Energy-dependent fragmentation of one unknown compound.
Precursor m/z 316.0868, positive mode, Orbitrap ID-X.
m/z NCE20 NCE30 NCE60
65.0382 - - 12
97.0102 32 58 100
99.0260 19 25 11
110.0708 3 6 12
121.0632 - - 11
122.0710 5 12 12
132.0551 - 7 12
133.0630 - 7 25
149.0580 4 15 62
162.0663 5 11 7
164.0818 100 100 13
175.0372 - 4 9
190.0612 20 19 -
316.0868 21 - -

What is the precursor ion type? [M+H]+
Major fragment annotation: 99.0260 C5H7S+, 97.0102 C5H5S+
Proposed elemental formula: C14H13N5O2S
Any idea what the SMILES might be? COc1cc(NC(=O)Cc2cccs2)cc(-n2cnnn2)c1
